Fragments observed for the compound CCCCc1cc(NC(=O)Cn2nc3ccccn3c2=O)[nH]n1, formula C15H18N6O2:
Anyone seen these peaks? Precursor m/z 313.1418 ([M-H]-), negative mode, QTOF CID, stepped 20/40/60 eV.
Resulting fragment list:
Large [>30%]: [164.083 [C8H10N3O-], 220.097]
Medium [5-30%]: [121.028, 134.036 [C6H4N3O-], 138.104 [C7H12N3-], 193.109, 270.136, 313.142 [C15H17N6O2-]]
Small [<5%]: [91.030 [C5H3N2-], 93.046 [C5H5N2-]]
